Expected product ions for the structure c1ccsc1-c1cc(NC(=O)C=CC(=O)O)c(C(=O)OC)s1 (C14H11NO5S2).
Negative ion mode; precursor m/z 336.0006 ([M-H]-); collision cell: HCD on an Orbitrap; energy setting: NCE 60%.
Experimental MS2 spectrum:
41.9981 3 CNO-
56.9800 6
72.9749 18
138.9677 100
146.9905 6
150.9677 4
165.9785 15
177.9784 4 C8H4NS2-
178.9863 47
179.9941 9
205.9733 3 C9H4NOS2-
231.9886 3 C11H6NOS2-
